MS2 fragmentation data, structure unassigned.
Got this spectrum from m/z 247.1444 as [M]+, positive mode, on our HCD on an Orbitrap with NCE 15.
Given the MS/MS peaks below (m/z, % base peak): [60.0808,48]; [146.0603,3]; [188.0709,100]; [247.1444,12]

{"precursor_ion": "C14H19N2O2+", "fragments": "188.0709 C11H10NO2+, 60.0808 C3H10N+", "neutral_losses": "C3H9N (trimethylamine) to 188.0709", "diagnostic_ions": "60.0808 = protonated trimethylamine", "formula": "C14H19N2O2+", "class": "Carboxylic acids and derivatives / Amino acids, peptides, and analogues", "np_class": "Alkaloids > Tryptophan alkaloids > Simple indole alkaloids", "groups": "carboxylic acid, quaternary ammonium, benzene ring, indole", "name": "Hypaphorine", "smiles": "C[N+](C)(C)C(Cc1c[nH]c2ccccc12)C(=O)O", "main_family": "Fabaceae"}
